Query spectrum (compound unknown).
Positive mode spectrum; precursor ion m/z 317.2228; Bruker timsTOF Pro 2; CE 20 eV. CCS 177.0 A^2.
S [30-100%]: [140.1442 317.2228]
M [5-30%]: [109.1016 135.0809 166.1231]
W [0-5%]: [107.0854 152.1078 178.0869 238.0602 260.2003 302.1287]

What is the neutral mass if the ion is [M+H-H2O]+? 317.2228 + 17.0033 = 334.2261 Da.
Considering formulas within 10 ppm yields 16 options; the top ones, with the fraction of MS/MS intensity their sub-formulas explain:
C19H30N2O3 +1.3 ppm, 95%
C14H31ClN6O +3.9 ppm, 91%
C13H31N6O2P +4.4 ppm, 95%
C12H27FN8O2 +5.9 ppm, 95%
Equal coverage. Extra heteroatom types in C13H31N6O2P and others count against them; C19H30N2O3 stands (+1.3 ppm, RDBE 6).
Top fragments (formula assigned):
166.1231 C10H16NO+, loss of C9H13NO
152.1078 C9H14NO+, loss of C10H15NO
140.1442 C9H18N+, loss of C10H11NO2
135.0809 C9H11O+, loss of C10H18N2O
109.1016 C8H13+, loss of C11H16N2O2
Substructures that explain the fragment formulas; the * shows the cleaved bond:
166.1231 *C(=O)N(C)CC1(*)CCCCCC1
152.1078 *NCCc1ccccc1OC
140.1442 *N(C)CC1(*)CCCCCC1
135.0809 *CCc1ccccc1OC
Record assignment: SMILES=COc1ccccc1CCNC(=O)N(C)CC1(O)CCCCCC1; formula=C19H30N2O3
